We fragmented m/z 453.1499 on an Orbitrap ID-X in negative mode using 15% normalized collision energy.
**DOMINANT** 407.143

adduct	[M+HCOO]-
formula	C23H24N2O3S
precursor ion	C24H25N2O5S-
groups	sulfone; urea; benzene ring; piperidine
smiles	O=C(Nc1cccc(S(C)(=O)=O)c1)N1CCC(c2cccc3ccccc23)CC1
